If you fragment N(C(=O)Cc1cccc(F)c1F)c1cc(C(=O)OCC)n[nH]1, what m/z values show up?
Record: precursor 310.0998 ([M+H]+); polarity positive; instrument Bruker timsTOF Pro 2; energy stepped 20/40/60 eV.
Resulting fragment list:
mz_values: [101.0204, 110.0356, 127.0361, 246.0484, 264.0588, 282.0694, 310.1007]
intensity_values: [2.2, 8.0, 63.9, 18.5, 100.0, 5.2, 4.6]
annotation: [null, null, "C7H5F2+", "C12H6F2N3O+", "C12H8F2N3O2+", "C12H10F2N3O3+", "C14H14F2N3O3+"]
Ion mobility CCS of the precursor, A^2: 171.0
